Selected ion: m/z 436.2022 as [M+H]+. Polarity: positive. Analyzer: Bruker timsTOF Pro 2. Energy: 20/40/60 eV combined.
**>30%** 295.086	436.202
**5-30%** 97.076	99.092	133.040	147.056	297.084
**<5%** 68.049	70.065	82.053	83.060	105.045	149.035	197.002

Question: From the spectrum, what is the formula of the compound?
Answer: C20H29N5O4S
Question: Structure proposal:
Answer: CC1CC(C)CN(C(=O)CN2CCN(S(=O)(=O)c3ccc4[nH]c(=O)[nH]c4c3)CC2)C1
